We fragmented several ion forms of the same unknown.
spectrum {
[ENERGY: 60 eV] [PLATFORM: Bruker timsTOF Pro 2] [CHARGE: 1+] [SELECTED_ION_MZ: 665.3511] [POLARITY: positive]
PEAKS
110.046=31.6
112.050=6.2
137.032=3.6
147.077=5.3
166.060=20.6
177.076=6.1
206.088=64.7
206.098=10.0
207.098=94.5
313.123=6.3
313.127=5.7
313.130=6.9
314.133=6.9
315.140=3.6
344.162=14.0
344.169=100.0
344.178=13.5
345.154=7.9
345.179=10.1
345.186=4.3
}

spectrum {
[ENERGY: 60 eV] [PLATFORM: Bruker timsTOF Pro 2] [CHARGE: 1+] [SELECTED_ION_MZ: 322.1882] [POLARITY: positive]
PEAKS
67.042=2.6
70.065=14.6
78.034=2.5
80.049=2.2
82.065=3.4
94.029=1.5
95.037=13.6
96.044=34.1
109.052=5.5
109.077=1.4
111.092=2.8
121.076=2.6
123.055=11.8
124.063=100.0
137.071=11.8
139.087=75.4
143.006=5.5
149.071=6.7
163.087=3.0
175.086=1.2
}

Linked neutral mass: 321.1809 from 665.3511 as [2M+Na]+, 321.1809 from 322.1882 as [M+H]+
formula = C15H23N5O3
fragments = from the [2M+Na]+ precursor, 344.169 C15H23N5NaO3+; 166.060 C5H9N3NaO2+; 112.050 C4H6N3O+
smiles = C(NC(=O)NC)C(=O)N1CCC(Oc2cccnc2N(C)C)C1
name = 1-[2-(3-{[2-(dimethylamino)pyridin-3-yl]oxy}pyrrolidin-1-yl)-2-oxoethyl]-3-methylurea
